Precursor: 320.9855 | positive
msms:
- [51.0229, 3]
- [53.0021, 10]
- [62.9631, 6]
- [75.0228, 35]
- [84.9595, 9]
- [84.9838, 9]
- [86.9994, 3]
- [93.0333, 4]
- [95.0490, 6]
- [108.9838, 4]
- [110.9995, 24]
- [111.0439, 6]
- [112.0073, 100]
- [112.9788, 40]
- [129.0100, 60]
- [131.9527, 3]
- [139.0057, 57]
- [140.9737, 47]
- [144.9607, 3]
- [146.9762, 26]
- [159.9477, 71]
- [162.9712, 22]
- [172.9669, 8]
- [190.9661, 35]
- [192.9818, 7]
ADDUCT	[M+H]+
FORMULA	C11H10Cl2N2O3S
PRECURSOR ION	C11H11Cl2N2O3S+
FRAGMENTS	162.9712 C6H5Cl2O+, 159.9477 C6H2Cl2O+, 146.9762 C6H5Cl2+, 110.9995 C6H4Cl+, 108.9838 C6H2Cl+
SMILES	COc1cc(Cl)c(S(=O)(=O)n2ccc(C)n2)cc1Cl
INSTRUMENT	Orbitrap ID-X
COLLISION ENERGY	60% (normalized)
